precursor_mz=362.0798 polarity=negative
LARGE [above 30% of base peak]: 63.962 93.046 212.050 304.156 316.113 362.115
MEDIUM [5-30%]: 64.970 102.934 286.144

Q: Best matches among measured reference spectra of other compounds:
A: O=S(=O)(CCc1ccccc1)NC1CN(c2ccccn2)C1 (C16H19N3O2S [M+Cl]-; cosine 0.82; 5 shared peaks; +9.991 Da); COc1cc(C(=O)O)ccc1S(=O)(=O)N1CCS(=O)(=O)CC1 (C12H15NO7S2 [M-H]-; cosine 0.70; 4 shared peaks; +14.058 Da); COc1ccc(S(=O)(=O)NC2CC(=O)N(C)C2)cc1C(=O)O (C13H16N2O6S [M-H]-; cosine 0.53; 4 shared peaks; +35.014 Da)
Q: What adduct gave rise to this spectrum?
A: [M+Cl]-
Q: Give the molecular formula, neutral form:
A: C18H17NO5
Q: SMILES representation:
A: O=C(NCC1COc2ccccc2O1)C1COc2ccccc2O1
Q: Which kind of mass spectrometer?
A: Orbitrap ID-X, MSn scans merged into one pseudo-MS2
Q: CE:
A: stepped or merged NCE 15/20/40/60
